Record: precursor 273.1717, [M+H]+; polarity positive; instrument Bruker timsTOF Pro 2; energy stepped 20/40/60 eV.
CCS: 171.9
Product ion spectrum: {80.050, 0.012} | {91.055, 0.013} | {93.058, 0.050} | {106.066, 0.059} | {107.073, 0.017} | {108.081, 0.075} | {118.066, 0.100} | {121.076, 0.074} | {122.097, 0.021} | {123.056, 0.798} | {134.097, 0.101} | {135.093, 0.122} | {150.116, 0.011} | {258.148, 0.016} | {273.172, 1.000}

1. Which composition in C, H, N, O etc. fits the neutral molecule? C15H20N4O
2. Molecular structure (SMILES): CCc1cnccc1C(C)NC(=O)c1cnn(C)c1C
